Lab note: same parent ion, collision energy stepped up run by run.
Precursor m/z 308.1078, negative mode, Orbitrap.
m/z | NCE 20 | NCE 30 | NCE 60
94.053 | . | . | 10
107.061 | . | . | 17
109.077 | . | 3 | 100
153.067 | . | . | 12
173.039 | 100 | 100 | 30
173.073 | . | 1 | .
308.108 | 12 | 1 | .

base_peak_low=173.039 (C6H9N2O2S-); base_peak_high=109.077 (C6H9N2-)
Adduct	[M-H]-
Fragments	173.039 C6H9N2O2S-; 109.077 C6H9N2-; 107.061 C6H7N2-; 94.053 C5H6N2-
Formula	C14H19N3O3S
Smiles	CCc1ccc(O)c(NS(=O)(=O)c2c(C)nn(C)c2C)c1
